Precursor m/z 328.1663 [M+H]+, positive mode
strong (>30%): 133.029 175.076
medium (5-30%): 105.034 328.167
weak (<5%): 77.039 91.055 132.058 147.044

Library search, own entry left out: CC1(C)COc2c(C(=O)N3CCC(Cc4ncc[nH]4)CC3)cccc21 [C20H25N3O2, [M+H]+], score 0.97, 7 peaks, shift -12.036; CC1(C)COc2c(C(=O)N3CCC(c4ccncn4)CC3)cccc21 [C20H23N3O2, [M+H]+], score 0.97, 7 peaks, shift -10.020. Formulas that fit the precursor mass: C11H21N9OS (+0.1 ppm), C18H21N3O3 (+2.2 ppm), C17H26ClNO3 (-3.4 ppm), C9H26N7O2PS (-4.9 ppm), C15H25N3O3S (-8.1 ppm); 36 CHNOPSFCl formulas within 10 ppm. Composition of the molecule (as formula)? C18H21N3O3. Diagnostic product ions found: 105.034 = benzoyl, 91.055 = benzyl/tropylium. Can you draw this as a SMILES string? C1CCC(c2noc(C)n2)N1C(=O)c1cccc2c1OC(C)C2C. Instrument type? Bruker timsTOF Pro 2. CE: stepped 20/40/60 eV. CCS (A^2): 175.0.
